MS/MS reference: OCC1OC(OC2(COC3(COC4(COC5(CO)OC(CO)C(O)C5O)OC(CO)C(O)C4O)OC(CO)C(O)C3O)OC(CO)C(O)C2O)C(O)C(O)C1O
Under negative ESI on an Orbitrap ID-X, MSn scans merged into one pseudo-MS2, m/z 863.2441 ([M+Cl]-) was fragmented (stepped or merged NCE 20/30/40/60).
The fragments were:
ProductMz: 179.056 59.014 89.024 71.014 101.024 827.268 323.098 113.024 161.045 485.152 647.207 341.109 85.029 143.035 119.035 503.162
Abundance: 100 70 56 45 33 28 27 26 24 23 20 18 17 8 8 7
ion: [C6H11O6-] [C2H3O2-] [C3H5O3-] [C3H3O2-] [C4H5O3-] [C30H51O26-] [C12H19O10-] [C5H5O3-] [C6H9O5-] - - [C12H21O11-] [C4H5O2-] [C6H7O4-] [C4H7O4-] [C18H31O16-]
